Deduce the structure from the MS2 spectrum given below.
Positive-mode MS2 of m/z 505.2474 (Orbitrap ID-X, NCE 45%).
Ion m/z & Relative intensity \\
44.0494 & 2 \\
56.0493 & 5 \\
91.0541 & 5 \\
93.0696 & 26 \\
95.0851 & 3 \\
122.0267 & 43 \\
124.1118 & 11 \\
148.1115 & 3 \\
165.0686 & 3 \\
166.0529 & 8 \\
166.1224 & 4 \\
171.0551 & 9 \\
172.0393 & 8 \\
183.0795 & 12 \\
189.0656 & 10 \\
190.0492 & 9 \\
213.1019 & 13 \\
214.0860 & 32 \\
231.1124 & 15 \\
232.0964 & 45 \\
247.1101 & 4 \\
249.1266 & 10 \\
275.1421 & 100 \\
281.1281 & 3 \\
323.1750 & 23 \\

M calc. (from [M+H]+): 505.2474 - 1.0073 = 504.2401 Da
Mass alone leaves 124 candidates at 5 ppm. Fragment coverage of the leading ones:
C15H34F2N10O5S -0.2 ppm, 95%
C19H37N8O4PS +1.0 ppm, 100%
C25H36N4O5S -1.0 ppm, 100%
C21H32F4N8S -1.1 ppm, 96%
C23H30F2N8O3 -1.5 ppm, 99%
Coverage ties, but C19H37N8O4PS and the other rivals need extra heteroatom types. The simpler C25H36N4O5S is right (-1.0 ppm; RDBE 10).
Breaking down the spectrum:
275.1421 C12H23N2O3S+, loss of C13H14N2O2
249.1266 C10H21N2O3S+, loss of C15H16N2O2
214.0860 C13H12NO2+, loss of C12H25N3O3S
183.0795 C5H15N2O3S+, loss of C20H22N2O2
124.1118 C8H14N+, loss of C17H23N3O5S
122.0267 C3H8NO2S+, loss of C22H29N3O3
93.0696 C7H9+, loss of C18H28N4O5S
Substructures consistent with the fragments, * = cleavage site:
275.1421 *C1CC2CCC(C1)N2CC(O)CN(C)S(C)(=O)=O
214.0860 *C(=O)c1cc2ccccc2n(C(C)C)c1=O
183.0795 *N(*)CC(O)CN(C)S(C)(=O)=O
124.1118 *CN1C2CCC1CC(*)C2
Our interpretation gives Velusetrag (C25H36N4O5S): CC(C)n1c(=O)c(C(=O)NC2CC3CCC(C2)N3CC(O)CN(C)S(C)(=O)=O)cc2ccccc21
Name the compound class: Organoheterocyclic compounds > Quinolines and derivatives
